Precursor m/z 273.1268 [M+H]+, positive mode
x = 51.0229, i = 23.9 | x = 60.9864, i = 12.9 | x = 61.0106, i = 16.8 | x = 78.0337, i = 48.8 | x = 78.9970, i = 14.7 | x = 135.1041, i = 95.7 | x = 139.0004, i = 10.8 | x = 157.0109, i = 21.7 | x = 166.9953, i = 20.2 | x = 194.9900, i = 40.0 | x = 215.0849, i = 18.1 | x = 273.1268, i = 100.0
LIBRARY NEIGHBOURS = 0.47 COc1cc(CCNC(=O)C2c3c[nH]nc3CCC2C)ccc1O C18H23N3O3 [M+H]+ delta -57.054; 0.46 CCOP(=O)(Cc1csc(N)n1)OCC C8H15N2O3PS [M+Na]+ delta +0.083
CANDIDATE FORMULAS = C12H20N2O3S (+0.2 ppm), C7H21ClN6OS (+3.4 ppm), C13H13FN6 (+3.5 ppm); 14 CHNOPSFCl formulas within 5 ppm
FORMULA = C12H20N2O3S
GROUPS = alcohol; sulfonamide; pyridine
SMILES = CC(C)(C)c1ccc(S(=O)(=O)NCC(C)O)cn1
INSTRUMENT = Orbitrap ID-X, MSn scans merged into one pseudo-MS2
COLLISION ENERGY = stepped or merged NCE 20/40/45/60
